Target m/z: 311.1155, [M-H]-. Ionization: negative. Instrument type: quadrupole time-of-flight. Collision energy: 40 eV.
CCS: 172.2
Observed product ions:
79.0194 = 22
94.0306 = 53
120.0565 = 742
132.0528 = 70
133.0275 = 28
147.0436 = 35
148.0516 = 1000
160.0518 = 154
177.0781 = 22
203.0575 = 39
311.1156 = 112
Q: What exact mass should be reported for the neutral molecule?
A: 312.1222
Q: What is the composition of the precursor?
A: C16H15N4O3-
Q: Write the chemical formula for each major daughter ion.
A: 203.0575 C9H7N4O2-, 160.0518 C8H6N3O-, 148.0516 C7H6N3O-, 147.0436 C9H7O2-, 120.0565 C6H6N3-
Q: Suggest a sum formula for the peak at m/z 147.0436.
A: C9H7O2-
Q: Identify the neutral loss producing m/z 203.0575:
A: C7H8O
Q: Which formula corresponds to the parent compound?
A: C16H16N4O3
Q: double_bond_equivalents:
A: 11
Q: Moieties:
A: amide; alcohol; benzene ring; furan
Q: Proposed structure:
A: o1cccc1-c1nnc(CCNC(=O)c2cccc(CO)c2)[nH]1
Q: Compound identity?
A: N-{2-[5-(furan-2-yl)-4H-1,2,4-triazol-3-yl]ethyl}-3-(hydroxymethyl)benzamide
